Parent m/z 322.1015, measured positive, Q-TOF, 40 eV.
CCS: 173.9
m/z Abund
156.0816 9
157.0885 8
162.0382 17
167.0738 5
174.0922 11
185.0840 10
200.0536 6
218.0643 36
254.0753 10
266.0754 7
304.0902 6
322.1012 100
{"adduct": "[M+H]+", "neutral_mass": "321.0936", "precursor_ion": "C18H16N3OS+", "fragments": "304.0902 C18H14N3S+; 266.0754 C15H12N3S+; 254.0753 C14H12N3S+; 200.0536 C12H10NS+; 162.0382 C9H8NS+", "neutral_losses": "H2O (water) to 304.0902", "formula": "C18H15N3OS", "rdbe": "13", "groups": "lactam; benzene ring; pyridine; thiazole", "smiles": "O=C1CCCN1c1cccc(-c2csc(-c3ccccn3)n2)c1", "name": "1-{3-[2-(pyridin-2-yl)-1,3-thiazol-4-yl]phenyl}pyrrolidin-2-one"}
